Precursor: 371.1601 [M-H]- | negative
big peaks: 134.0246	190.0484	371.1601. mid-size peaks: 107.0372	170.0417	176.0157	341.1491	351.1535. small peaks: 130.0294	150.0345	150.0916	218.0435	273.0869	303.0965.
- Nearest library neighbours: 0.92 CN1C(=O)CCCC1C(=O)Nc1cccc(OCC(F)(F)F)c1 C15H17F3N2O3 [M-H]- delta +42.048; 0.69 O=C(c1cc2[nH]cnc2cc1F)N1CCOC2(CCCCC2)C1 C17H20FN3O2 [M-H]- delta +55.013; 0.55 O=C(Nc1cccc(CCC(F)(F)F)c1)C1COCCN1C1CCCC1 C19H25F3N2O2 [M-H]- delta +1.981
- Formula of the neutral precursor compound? C18H23F3N2O3
- Product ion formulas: 351.1535 C18H21F2N2O3-, 190.0484 C8H7F3NO-, 170.0417 C8H6F2NO-, 134.0246 C7H4NO2-, 107.0372 C6H5NO-
- double_bond_equivalents: 7
- Elucidated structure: O=C(Nc1cccc(OCC(F)(F)F)c1)C1COCCN1C1CCCC1
- Instrument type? Bruker timsTOF Pro 2
- Which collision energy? 40 eV
- Collision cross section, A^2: 190.8
